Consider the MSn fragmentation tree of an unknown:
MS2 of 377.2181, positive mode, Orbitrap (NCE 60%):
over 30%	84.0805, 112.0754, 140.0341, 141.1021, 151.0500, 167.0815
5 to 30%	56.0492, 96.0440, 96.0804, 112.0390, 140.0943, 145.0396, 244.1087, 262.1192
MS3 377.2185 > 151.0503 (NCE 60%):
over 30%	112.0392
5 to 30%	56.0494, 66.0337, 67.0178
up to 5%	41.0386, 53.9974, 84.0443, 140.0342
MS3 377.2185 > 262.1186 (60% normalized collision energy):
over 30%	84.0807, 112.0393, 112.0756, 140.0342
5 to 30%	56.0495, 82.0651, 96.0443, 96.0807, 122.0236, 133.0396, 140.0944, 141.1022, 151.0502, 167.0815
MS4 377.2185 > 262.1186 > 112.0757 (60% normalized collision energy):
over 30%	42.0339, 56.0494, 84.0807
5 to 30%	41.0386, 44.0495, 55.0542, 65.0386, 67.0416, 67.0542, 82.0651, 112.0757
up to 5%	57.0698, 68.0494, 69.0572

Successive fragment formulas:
C19H29N4O4+ -(C12H22N2O2)-> C7H7N2O2+
C19H29N4O4+ -(C6H13NO)-> C13H16N3O3+ -(C7H6N2O2)-> C6H10NO+
{"adduct": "[M+H]+", "formula": "C19H28N4O4", "smiles": "CC1CN(CC2CCCN2C(=O)CNC(=O)c2ncccc2O)CC(C)O1"}
